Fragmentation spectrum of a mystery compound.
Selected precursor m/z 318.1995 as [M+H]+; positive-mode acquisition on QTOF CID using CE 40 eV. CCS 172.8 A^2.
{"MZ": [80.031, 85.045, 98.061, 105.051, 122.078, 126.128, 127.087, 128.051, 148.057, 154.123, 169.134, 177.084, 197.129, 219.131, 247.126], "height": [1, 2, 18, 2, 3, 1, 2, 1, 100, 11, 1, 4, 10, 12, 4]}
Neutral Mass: 317.1915
Precursor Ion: C15H26F2N3O2+
Fragments: 247.126 C11H17F2N2O2+; 219.131 C10H17F2N2O+; 197.129 C10H17N2O2+; 177.084 C7H11F2N2O+; 154.123 C9H16NO+; 148.057 C6H8F2NO+; 122.078 C5H10F2N+; 98.061 C5H8NO+
Neutral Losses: C4H9N (pyrrolidine) to 247.126
Formula: C15H25F2N3O2
Rdbe: 4
Groups: amide; urea; pyrrolidine
Smiles: CC(C)(CNC(=O)N1CCCC1C(F)F)C(=O)N1CCCC1
